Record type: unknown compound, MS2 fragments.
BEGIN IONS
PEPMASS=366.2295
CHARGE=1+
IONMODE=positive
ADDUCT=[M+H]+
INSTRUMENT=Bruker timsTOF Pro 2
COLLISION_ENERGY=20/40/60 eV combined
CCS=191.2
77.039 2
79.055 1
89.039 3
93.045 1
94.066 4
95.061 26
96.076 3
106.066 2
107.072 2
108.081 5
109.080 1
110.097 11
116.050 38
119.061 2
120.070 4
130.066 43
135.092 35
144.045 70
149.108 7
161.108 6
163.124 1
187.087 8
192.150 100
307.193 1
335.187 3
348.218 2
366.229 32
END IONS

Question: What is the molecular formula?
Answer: C21H27N5O
Question: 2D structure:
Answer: CN(CC1CCCN(C)C1c1cnn(C)c1)C(=O)c1cccc2cc[nH]c12
